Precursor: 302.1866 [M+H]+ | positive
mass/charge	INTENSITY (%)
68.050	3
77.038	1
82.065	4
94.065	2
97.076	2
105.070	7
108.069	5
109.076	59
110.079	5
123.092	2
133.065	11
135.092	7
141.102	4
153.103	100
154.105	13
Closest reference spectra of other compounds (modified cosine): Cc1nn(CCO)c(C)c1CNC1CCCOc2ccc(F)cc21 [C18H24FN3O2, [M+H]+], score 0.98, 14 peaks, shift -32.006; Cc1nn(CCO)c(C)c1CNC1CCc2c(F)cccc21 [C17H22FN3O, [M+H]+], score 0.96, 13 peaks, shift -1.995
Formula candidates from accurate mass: C17H23N3O2 (+1.0 ppm), C12H26F3N3S (-2.1 ppm), C12H23F4N3O (+5.3 ppm), C11H25F2N3O4 (-6.6 ppm); 15 CHNOPSFCl formulas within 10 ppm
Molecular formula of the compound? C17H23N3O2
What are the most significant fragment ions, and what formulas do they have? 153.103 C8H13N2O+, 135.092 C8H11N2+, 133.065 C9H9O+, 109.076 C6H9N2+, 105.070 C8H9+
Name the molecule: 2-(4-{[(3,4-dihydro-2H-1-benzopyran-4-yl)amino]methyl}-3,5-dimethyl-1H-pyrazol-1-yl)ethan-1-ol
Structure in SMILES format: OCCn1nc(C)c(CNC2CCOc3ccccc32)c1C
Instrument: Bruker timsTOF Pro 2
Which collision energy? 40 eV
Collision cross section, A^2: 166.2
